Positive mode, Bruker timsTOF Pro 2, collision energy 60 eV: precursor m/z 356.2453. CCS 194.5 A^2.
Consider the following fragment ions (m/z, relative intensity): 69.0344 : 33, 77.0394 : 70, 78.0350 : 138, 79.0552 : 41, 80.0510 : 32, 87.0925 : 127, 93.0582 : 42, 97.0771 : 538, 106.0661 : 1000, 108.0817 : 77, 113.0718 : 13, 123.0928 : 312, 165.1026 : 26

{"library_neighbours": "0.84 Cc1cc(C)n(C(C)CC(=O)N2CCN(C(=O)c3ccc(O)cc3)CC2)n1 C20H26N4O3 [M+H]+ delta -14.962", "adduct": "[M+H]+", "candidate_formulas": "C17H30FN5O2 (-0.9 ppm), C20H29N5O (+2.3 ppm), C19H33NO5 (+6.1 ppm), C17H33N5OS (-7.2 ppm); 18 CHNOPSFCl formulas within 10 ppm", "formula": "C20H29N5O", "fragments": "123.0928 C7H11N2+, 106.0661 C7H8N+, 97.0771 C5H9N2+, 87.0925 C4H11N2+, 78.0350 C5H4N+", "smiles": "Cc1cc(C)n(C(C)CC(=O)N2CCN(C(C)c3cccnc3)CC2)n1"}
